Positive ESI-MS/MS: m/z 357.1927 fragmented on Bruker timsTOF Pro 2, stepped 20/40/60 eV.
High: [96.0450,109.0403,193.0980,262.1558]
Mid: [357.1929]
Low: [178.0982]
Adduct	[M+H]+
Formula	C19H24N4O3
Smiles	Cc1c(C(=O)N2CCC(Oc3ccncc3)C2)cnn1C1CCOCC1
